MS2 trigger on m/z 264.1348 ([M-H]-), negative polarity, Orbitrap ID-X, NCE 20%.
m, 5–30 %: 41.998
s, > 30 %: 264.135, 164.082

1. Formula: C13H19N3O3
2. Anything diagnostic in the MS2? 41.998 = cyanate
3. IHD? 6
4. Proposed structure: CC(C)c1ncncc1C(=O)NCC(C)(C)C(=O)O
